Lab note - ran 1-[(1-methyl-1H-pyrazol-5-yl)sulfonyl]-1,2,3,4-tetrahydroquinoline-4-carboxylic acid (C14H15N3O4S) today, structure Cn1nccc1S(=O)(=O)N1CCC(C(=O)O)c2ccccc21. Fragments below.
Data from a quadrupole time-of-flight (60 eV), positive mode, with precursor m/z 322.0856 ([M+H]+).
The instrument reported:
132.081 999 C9H10N+
130.066 889 C9H8N+
117.058 249 C8H7N+
115.055 86 C9H7+
105.070 43 C8H9+
103.055 67 C8H7+
83.061 72 C4H7N2+
81.046 65 C4H5N2+
